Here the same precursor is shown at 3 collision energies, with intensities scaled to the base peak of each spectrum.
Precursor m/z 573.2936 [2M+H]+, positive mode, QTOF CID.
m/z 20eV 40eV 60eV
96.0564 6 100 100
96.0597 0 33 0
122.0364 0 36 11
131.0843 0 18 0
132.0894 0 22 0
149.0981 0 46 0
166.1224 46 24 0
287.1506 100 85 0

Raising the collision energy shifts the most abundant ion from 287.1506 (C15H19N4O2+) to 96.0564 (C4H6N3+).
Main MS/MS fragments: 287.1506 C15H19N4O2+, 166.1224 C10H16NO+, 131.0843 C10H11+, 122.0364 C5H4N3O+, 96.0564 C4H6N3+
Which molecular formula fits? C15H18N4O2
Deduced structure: O=C(Nc1ccnnc1)NC(CCCO)c1ccccc1
